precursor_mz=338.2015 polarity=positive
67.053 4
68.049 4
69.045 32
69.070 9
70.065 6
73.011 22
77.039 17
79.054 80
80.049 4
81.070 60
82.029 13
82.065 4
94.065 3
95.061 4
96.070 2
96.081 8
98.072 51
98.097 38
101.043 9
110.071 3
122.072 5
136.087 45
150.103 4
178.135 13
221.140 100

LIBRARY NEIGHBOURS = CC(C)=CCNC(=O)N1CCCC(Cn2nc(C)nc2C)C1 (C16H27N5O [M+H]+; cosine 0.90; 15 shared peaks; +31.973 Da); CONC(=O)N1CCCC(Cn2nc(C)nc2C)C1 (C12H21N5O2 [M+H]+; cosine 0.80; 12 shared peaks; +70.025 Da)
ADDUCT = [M+H]+
FORMULA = C16H27N5OS
SMILES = CSC1(CNC(=O)N2CCCC(Cn3nc(C)nc3C)C2)CC1
INSTRUMENT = Bruker timsTOF Pro 2
COLLISION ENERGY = 60 eV
CCS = 180.4
